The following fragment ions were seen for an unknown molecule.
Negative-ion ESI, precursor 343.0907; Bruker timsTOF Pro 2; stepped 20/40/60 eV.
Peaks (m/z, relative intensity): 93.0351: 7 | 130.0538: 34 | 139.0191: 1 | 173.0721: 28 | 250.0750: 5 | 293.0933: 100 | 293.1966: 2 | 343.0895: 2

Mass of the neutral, [M-H]- basis: 343.0907 + 1.0073 = 344.0980 Da
Q: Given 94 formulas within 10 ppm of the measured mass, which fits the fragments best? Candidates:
C13H12N8O4 -0.5 ppm, 99%
C19H18FO3P +0.6 ppm, 99%
C18H14F2N2O3 +2.1 ppm, 99%
In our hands C18H14F2N2O3 and C13H12N8O4 covered the product ions equally; we went with C18H14F2N2O3 (+2.1 ppm, RDBE 12).
Identify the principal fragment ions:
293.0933 C17H13N2O3-, loss of CF2
250.0750 C15H10N2O2-, loss of C3H3F2O
173.0721 C10H9N2O-, loss of C8H4F2O2
130.0538 C8H6N2-, loss of C10H7F2O3
93.0351 C6H5O-, loss of C12H8F2N2O2
Parts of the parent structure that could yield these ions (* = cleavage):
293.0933 *Oc1ccccc1C(=O)Nc1ccc(-c2cnc(C)o2)cc1
173.0721 *Nc1ccc(-c2cnc(C)o2)cc1
93.0351 *Oc1ccccc1*
Structure: Cc1ncc(-c2ccc(NC(=O)c3ccccc3OC(F)F)cc2)o1 (C18H14F2N2O3).
